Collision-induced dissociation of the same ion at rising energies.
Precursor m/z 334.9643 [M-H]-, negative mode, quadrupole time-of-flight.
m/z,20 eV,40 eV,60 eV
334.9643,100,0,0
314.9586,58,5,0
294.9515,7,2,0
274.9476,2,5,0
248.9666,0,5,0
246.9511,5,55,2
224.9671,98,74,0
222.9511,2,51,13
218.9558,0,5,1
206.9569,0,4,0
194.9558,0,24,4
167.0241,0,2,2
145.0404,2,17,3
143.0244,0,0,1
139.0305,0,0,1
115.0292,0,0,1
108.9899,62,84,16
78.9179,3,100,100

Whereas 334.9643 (C11H7BrF3N2O2-) is the most intense fragment under gentle conditions, 78.9179 (Br-) prevails under harsh ones.
From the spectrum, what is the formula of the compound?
C11H8BrF3N2O2
What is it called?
6-bromo-4-(3,3,3-trifluoropropanoyl)-1,2,3,4-tetrahydroquinoxalin-2-one
2D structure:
N1C(=O)CN(C(=O)CC(F)(F)F)c2cc(Br)ccc21
